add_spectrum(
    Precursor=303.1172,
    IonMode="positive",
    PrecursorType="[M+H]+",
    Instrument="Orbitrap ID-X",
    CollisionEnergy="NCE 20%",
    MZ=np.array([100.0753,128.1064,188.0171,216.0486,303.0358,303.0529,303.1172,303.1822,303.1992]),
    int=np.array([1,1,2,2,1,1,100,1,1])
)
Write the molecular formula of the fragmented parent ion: C13H20FN2O3S+
What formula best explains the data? C13H19FN2O3S
Q: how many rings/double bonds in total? 5
Which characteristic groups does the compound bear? tertiary amine, sulfonamide, benzene ring, morpholine, aryl fluoride
Annotated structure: C(CCN1CCOCC1)NS(=O)(=O)c1ccccc1F
